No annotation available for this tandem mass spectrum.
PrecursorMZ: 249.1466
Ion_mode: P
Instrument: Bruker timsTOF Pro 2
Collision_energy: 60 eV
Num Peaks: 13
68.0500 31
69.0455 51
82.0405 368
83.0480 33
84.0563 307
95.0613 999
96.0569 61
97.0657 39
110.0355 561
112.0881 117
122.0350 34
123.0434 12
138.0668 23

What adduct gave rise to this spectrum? [M+H]+. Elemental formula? C11H16N6O. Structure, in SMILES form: N(CCc1cn[nH]c1)C(=O)Nc1ccn(CC)n1.
